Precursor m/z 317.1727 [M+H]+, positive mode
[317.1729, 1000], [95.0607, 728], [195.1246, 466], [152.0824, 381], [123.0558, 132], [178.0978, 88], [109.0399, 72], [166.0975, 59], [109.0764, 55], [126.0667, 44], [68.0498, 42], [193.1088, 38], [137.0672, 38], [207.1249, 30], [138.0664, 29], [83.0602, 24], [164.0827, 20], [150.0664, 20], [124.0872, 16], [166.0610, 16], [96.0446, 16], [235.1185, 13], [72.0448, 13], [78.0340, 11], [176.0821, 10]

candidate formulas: C15H20N6O2 (+2.1 ppm), C14H24F4O3 (-2.3 ppm), C17H26F2OS (-5.8 ppm); 32 CHNOPSFCl formulas within 10 ppm
formula: C15H20N6O2
smiles: COc1ccnc(N2CCN(C(=O)Cn3cc(C)cn3)CC2)n1
instrument: Bruker timsTOF Pro 2
collision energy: stepped 20/40/60 eV
ccs: 166.5
